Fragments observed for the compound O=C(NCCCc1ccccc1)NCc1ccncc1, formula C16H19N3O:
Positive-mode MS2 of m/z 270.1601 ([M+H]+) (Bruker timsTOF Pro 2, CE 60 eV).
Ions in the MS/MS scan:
Low, 0-5%: 65.039; 67.042 [C4H5N+]; 79.042 [C5H5N+]
Mid, 5-30%: 91.055 [C7H7+]; 92.050 [C6H6N+]; 107.061 [C6H7N2+]; 135.056 [C7H7N2O+]
High, 30-100%: 80.050 [C5H6N+]; 93.058 [C6H7N+]
CCS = 168.9
